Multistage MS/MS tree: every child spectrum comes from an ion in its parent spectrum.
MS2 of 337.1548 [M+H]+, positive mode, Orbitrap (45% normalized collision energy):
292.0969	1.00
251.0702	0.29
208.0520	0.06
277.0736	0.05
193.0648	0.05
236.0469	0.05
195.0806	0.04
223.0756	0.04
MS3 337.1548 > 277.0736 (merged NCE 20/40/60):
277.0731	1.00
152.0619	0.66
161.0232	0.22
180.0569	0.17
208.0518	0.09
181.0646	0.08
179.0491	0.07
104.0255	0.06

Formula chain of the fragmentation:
C20H21N2O3+ -(C3H10N)-> C17H11NO3+
{"formula": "C20H20N2O3", "smiles": "COc1ccc2occ(C(=O)c3ccc(N=C(C)N(C)C)cc3)c2c1"}
